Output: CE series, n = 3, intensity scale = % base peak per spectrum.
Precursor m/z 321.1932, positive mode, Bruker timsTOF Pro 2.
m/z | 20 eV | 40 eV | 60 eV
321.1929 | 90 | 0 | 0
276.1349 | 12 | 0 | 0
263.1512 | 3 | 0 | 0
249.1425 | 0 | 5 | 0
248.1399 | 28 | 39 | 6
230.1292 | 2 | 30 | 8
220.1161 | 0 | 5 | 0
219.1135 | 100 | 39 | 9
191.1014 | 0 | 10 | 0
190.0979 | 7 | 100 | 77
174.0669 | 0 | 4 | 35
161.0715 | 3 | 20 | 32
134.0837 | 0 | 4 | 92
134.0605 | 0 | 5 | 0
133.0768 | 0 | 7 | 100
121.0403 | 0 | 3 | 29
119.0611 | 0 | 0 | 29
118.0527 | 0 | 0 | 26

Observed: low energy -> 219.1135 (C12H15N2O2+) base peak; high energy -> 133.0768 (C8H9N2+) base peak.
Question: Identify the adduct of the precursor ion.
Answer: [M+H]+
Question: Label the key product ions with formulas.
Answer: 276.1349 C14H18N3O3+, 248.1399 C13H18N3O2+, 230.1292 C13H16N3O+, 219.1135 C12H15N2O2+, 190.0979 C10H12N3O+, 174.0669 C9H8N3O+, 161.0715 C9H9N2O+, 134.0837 C8H10N2+
Question: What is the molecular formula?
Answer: C16H24N4O3
Question: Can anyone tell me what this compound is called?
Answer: 2-{[6-(2,6-dimethylmorpholin-4-yl)pyridin-3-yl]formamido}-N-ethylacetamide
Question: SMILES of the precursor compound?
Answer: CCNC(=O)CNC(=O)c1ccc(N2CC(C)OC(C)C2)nc1
